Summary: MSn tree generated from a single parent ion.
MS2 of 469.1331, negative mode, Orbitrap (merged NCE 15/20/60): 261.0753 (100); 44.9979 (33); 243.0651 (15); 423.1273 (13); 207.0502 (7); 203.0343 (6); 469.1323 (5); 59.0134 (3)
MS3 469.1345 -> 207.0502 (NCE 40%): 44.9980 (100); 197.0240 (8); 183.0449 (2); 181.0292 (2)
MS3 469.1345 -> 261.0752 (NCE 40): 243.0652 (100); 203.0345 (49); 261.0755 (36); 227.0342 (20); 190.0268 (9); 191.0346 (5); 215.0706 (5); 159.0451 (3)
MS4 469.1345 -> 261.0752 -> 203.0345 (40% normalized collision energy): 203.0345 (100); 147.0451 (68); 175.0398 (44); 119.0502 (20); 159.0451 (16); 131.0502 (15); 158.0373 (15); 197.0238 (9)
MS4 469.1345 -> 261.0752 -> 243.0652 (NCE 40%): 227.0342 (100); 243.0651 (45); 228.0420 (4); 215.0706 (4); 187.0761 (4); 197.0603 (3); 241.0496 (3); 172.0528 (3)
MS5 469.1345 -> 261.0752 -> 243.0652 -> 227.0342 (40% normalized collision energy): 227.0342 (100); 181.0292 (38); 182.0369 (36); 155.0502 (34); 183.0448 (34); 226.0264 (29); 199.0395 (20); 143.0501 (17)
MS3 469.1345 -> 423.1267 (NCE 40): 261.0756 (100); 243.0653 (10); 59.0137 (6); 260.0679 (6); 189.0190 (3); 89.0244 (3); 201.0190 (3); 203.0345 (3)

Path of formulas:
C21H25O12- -(C7H12O7)-> C14H13O5- -(C3H6O)-> C11H7O4-
C21H25O12- -(C7H12O7)-> C14H13O5- -(H2O)-> C14H11O4- -(CH4)-> C13H7O4-
C21H25O12- -(CH2O2)-> C20H23O10-
{"adduct": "[M+HCOO]-", "formula": "C20H24O10", "smiles": "CC(C)(O)C1Cc2cc3ccc(=O)oc3c(OC3OC(CO)C(O)C(O)C3O)c2O1", "name": "Rutarin"}
